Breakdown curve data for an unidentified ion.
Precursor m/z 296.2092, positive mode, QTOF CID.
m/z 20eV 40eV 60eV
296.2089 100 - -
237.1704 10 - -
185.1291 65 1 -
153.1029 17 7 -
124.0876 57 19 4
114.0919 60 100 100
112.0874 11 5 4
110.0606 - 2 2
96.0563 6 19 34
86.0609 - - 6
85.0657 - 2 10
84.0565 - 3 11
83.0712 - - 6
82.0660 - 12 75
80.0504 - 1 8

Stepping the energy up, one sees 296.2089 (C14H26N5O2+) lose its lead to 114.0919 (C6H12NO+).
Adduct	[M+H]+
Formula	C14H25N5O2
Smiles	CCn1nnc(C)c1CN1CCCC1(COC)C(=O)NC
